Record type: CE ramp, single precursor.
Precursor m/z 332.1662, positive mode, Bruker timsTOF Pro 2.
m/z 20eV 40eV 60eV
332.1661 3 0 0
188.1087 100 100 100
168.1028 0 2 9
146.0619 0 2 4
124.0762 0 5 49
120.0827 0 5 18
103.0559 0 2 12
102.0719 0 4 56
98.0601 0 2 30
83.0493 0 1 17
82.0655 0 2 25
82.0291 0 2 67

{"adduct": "[M+H]+", "formula": "C19H22FNO3", "smiles": "O=C(CCCOc1cccc2ccccc12)N1CC(F)CC1CO"}
